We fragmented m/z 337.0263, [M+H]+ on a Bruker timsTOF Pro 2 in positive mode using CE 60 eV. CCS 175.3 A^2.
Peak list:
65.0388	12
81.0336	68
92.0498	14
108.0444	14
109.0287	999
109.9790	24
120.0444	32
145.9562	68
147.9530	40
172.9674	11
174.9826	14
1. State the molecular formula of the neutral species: C14H10Cl2N4O2
2. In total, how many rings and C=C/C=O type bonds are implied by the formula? 11
3. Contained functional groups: amide, pyridine, furan, pyrazole, aryl chloride
4. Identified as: N-[1-(3,5-dichloropyridin-2-yl)-1H-pyrazol-4-yl]-3-methylfuran-2-carboxamide
5. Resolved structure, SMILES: Cc1ccoc1C(=O)Nc1cnn(-c2ncc(Cl)cc2Cl)c1
